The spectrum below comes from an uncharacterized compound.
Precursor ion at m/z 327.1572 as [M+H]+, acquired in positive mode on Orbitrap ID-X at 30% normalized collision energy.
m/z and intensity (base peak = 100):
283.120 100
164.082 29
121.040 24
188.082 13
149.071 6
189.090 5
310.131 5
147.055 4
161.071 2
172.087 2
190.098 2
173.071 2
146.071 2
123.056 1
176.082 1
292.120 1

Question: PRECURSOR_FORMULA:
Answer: C16H19N6O2+
Question: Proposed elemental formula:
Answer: C16H18N6O2
Question: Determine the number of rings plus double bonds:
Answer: 11
Question: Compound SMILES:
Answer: Cc1ncncc1C(=O)N1CCN(c2ncccc2C(N)=O)CC1
